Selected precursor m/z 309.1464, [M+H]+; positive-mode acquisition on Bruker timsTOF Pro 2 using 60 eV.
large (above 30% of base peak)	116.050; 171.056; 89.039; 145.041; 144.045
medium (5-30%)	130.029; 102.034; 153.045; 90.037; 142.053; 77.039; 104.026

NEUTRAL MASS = 308.1386
PRECURSOR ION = C16H17N6O+
FRAGMENTS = 171.056 C10H7N2O+; 153.045 C10H5N2+; 144.045 C9H6NO+; 142.053 C9H6N2+; 130.029 C8H4NO+; 116.050 C8H6N+; 102.034 C7H4N+; 89.039 C7H5+
FORMULA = C16H16N6O
SMILES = Cc1nnc2n1CCN(C(=O)c1ccccc1-n1cccn1)C2
